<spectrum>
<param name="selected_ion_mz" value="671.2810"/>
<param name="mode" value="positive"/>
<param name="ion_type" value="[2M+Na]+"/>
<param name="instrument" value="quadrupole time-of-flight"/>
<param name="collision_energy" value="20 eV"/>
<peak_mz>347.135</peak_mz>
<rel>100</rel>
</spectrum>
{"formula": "C17H19F3N2O"}
